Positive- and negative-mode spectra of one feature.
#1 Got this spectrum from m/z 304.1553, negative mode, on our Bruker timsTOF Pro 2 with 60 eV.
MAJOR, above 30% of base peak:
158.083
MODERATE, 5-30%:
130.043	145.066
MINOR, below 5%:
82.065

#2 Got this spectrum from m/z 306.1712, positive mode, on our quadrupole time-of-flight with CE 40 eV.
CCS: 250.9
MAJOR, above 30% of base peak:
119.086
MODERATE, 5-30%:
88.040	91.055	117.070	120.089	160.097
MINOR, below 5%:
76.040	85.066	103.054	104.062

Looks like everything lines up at 305.1626 from 304.1553 as [M-H]-; 305.1639 from 306.1712 as [M+H]+ neutral.
1. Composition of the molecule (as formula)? C17H23NO4
2. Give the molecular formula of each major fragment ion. from the [M-H]- precursor, 158.083 C7H12NO3-, 145.066 C10H9O-, 130.043 C9H6O-
3. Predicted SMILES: CCc1ccc(CC(=O)N(CC(=O)O)C2CCOCC2)cc1
